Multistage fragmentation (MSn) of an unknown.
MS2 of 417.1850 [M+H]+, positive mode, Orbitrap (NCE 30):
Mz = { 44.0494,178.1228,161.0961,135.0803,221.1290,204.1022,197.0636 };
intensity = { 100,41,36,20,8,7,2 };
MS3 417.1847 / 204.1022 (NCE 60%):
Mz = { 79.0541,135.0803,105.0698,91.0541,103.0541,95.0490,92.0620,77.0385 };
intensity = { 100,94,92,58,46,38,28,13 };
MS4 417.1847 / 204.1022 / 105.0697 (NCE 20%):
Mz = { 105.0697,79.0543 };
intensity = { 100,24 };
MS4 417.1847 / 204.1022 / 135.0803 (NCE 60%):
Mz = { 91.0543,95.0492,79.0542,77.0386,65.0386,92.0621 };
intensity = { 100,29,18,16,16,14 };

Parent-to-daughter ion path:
C22H29N2O4S+, minus C10H15NO2S gives C12H14NO2+, minus C4H5NO2 gives C8H9+
C22H29N2O4S+, minus C10H15NO2S gives C12H14NO2+, minus C3H3NO gives C9H11O+
1. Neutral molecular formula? C22H28N2O4S
2. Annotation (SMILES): CCS(=O)(=O)c1ccc(C(C)NC(=O)N2CCCc3cc(OC)ccc3C2)cc1
